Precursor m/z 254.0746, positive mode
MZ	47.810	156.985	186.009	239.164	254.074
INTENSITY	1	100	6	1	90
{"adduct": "[M+H-NH3]+", "candidate_formulas": "C13H16ClFN2O (+1.3 ppm), C16H15ClN2 (+5.5 ppm), C14H19FS2 (+9.8 ppm); 27 CHNOPSFCl formulas within 10 ppm", "formula": "C13H16ClFN2O", "precursor_ion": "C13H14ClFNO+", "fragments": "156.985 C7H3ClFO+", "smiles": "Clc1ccc(C(=O)N2CCCC(N)C2C)c(F)c1", "instrument": "Bruker timsTOF Pro 2", "collision_energy": "20 eV", "ccs": "150.4"}
